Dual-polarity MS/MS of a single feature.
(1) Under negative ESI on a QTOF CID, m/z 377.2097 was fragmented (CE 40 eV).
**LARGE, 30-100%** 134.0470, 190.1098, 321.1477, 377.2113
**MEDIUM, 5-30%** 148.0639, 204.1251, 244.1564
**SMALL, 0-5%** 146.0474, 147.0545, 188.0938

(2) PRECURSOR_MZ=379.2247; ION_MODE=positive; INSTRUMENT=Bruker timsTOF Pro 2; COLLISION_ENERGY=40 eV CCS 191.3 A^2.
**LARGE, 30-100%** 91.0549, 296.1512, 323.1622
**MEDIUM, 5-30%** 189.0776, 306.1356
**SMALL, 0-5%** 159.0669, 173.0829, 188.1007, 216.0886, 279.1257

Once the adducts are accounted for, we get 378.2170 from 377.2097 as [M-H]-; 378.2174 from 379.2247 as [M+H]+.
Formula	C21H26N6O
Fragments	from the [M+H]+ precursor, 323.1622 C17H19N6O+; 306.1356 C17H16N5O+; 216.0886 C10H10N5O+; 159.0669 C8H7N4+; 91.0549 C7H7+
Smiles	CC(C)(C)n1ncc2c(NCC3CC(=O)N(Cc4ccccc4)C3)ncnc21
